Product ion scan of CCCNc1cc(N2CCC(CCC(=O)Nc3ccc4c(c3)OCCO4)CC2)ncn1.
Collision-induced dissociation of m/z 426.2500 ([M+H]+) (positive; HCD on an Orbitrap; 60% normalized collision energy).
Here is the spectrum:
57.0444=5.1;152.0701=16.9;153.1130=13.2;165.1131=27.0;179.1286=6.1;191.1288=11.9;229.1449=5.8;247.1554=13.5
257.1759=18.7;275.1869=100.0;370.2239=4.9;426.2506=7.8
